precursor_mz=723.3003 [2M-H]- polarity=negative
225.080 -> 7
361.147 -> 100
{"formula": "C21H19FN4O", "precursor_ion": "C42H37F2N8O2-", "fragments": "361.147 C21H18FN4O-", "instrument": "Bruker timsTOF Pro 2", "collision_energy": "40 eV", "ccs": "265.8"}
